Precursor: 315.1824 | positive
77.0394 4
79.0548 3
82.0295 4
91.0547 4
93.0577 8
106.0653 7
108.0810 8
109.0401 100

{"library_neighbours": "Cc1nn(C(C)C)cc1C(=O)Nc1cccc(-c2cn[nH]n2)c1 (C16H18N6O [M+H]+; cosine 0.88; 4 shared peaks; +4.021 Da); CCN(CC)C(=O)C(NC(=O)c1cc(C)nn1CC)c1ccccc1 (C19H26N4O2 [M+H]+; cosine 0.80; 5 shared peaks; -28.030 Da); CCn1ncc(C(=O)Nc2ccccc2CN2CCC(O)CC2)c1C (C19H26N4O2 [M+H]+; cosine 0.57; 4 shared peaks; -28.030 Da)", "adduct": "[M+H]+", "candidate_formulas": "C14H23FN4O3 (-0.9 ppm), C9H24ClFN8O (+1.8 ppm), C17H22N4O2 (+2.7 ppm), C9H26N6O4S (+4.8 ppm), C9H27ClN8S (-5.3 ppm); 27 CHNOPSFCl formulas within 10 ppm", "formula": "C17H22N4O2", "fragments": "109.0401 C5H5N2O+; 108.0810 C7H10N+; 106.0653 C7H8N+", "groups": "amide; benzene ring; pyrazole", "smiles": "Cc1[nH]ncc1C(=O)Nc1ccc(C)c(C(=O)N(C)C(C)C)c1", "name": "5-methyl-N-{4-methyl-3-[methyl(propan-2-yl)carbamoyl]phenyl}-1H-pyrazole-4-carboxamide", "instrument": "Bruker timsTOF Pro 2", "collision_energy": "60 eV", "ccs": "181.7"}
